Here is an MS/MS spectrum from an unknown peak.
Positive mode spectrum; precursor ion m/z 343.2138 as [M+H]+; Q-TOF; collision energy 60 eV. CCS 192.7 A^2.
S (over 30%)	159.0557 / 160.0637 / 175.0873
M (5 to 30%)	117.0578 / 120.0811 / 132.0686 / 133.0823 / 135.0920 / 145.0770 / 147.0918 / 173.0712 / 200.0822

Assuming [M+H]+, what neutral mass results? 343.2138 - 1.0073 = 342.2065 Da.
Mass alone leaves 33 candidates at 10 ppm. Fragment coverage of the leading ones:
C12H26N10S +0.8 ppm, 61%
C10H28FN8O2P +2.4 ppm, 82%
C19H26N4O2 +2.8 ppm, 94%
C14H27ClN8 +5.3 ppm, 89%
C12H23FN10O +7.3 ppm, 79%
Formula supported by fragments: C19H26N4O2, +2.8 ppm, RDBE 9.
Fragment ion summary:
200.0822 C11H10N3O+, loss of C8H17NO
175.0873 C10H11N2O+, loss of C9H16N2O
160.0637 C9H8N2O+, loss of C10H19N2O
159.0557 C9H7N2O+, loss of C10H20N2O
147.0918 C9H11N2+, loss of C10H16N2O2
The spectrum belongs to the C19H26N4O2 compound Cc1cc(NC(=O)c2cc(C(C)C)on2)cc(N2CCN(C)CC2)c1.
